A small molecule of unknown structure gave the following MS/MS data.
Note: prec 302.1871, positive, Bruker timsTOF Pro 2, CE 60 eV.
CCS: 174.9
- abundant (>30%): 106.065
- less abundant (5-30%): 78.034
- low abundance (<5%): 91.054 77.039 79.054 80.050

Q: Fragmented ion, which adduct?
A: [M+H]+
Q: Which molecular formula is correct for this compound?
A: C17H23N3O2
Q: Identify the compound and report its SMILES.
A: CC(NC(=O)NCC12CC1COC21CCC1)c1ccccn1
Q: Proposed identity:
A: 3-{[(1RS,5SR)-3-oxaspiro[bicyclo[3.1.0]hexane-2,1'-cyclobutan]-1-yl]methyl}-1-[(1S)-1-(pyridin-2-yl)ethyl]urea
